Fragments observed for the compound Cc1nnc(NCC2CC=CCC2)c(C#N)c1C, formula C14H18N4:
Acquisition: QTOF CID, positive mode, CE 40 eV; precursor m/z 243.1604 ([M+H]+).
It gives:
>30% | 67.0547	95.0860	149.0829
5-30% | 77.0389	91.0546	93.0701	94.0651	161.0829
